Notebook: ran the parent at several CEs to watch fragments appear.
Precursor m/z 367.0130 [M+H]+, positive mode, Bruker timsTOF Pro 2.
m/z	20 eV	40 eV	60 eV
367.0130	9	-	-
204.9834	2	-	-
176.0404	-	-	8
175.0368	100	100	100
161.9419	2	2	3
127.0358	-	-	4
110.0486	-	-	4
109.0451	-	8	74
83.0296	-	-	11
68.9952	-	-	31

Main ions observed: 175.0368 C8H6F3O+, 68.9952 CF3+
Formula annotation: C13H10ClF3N2O3S
Name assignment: 4-chloro-3-hydroxy-N-methyl-N-{[4-(trifluoromethoxy)phenyl]methyl}-1,2-thiazole-5-carboxamide
Give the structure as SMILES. N(C)(Cc1ccc(OC(F)(F)F)cc1)C(=O)c1snc(O)c1Cl
